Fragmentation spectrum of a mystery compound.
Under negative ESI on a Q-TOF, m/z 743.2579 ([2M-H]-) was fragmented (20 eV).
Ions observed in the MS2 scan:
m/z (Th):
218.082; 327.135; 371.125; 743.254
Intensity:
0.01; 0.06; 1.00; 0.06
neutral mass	372.1321
precursor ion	C38H39N4O12-
fragments	371.125 C19H19N2O6-, 327.135 C18H19N2O4-
formula	C19H20N2O6
rdbe	11
groups	carboxylic acid, amide, lactam, methoxy, benzene ring, furan
smiles	COc1ccc(CNC(=O)C2CC(=O)N(Cc3ccco3)C2)cc1C(=O)O
